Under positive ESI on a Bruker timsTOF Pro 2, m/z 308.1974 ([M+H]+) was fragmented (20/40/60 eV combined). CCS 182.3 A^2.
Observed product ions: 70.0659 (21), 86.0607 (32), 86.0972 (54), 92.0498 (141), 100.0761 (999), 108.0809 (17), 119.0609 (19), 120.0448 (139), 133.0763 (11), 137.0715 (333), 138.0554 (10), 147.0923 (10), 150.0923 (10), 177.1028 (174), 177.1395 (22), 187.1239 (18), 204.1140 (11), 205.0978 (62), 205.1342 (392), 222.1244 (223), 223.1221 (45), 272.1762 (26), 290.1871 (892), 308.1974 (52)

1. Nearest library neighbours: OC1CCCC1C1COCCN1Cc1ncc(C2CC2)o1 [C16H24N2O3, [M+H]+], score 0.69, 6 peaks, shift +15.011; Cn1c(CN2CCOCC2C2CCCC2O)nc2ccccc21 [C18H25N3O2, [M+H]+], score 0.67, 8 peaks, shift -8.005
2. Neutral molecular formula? C16H25N3O3
3. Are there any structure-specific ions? 100.0761 = methylene-morpholinium
4. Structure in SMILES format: CC(C)(O)C(C)NC(=O)c1ccc(CN2CCOCC2)cn1
5. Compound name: N-[(2S)-3-hydroxy-3-methylbutan-2-yl]-5-[(morpholin-4-yl)methyl]pyridine-2-carboxamide
